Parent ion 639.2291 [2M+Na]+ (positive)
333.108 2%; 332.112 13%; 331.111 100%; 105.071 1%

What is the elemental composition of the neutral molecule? C15H20N2O3S. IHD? 7. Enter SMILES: C(c1noc(CC(C)C)n1)S(=O)(=O)Cc1cccc(C)c1. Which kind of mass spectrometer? Bruker timsTOF Pro 2. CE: 20/40/60 eV combined. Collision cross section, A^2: 247.4.
